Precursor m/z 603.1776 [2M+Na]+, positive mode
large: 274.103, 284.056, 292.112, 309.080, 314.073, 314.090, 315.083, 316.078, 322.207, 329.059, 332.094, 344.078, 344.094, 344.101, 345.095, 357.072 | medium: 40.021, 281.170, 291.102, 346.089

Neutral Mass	290.0934
Formula	C14H15ClN4O
Precursor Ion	C28H30Cl2N8NaO2+
Smiles	CCn1ncc(C(=O)N2c3ccc(Cl)cc3CC2C)n1
Instrument	Bruker timsTOF Pro 2
Collision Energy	stepped 20/40/60 eV
Ccs	237.6
